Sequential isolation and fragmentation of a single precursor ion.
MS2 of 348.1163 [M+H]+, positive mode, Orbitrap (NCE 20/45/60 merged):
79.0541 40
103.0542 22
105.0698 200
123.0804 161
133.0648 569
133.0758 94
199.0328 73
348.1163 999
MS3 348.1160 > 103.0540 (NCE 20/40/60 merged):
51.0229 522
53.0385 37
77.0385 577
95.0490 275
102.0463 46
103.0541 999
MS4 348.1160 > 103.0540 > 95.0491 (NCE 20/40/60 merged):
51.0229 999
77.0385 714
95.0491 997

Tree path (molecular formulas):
C20H18N3OS+ -(C12H11N3OS)-> C8H7+
What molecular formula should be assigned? C20H17N3OS. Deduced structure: Cc1ccc(C(=O)Nc2cccc(-c3cn4ccsc4n3)c2)cc1C.
